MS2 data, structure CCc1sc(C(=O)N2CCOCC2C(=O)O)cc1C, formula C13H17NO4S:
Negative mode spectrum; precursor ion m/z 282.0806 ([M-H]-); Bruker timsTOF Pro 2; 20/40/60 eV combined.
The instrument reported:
masses = [110.020, 125.043, 169.033, 282.081];
heights = [6, 100, 44, 3];
annotation = ["C6H6S-", "C7H9S-", "", "C13H16NO4S-"]
Ion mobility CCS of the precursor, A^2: 171.2
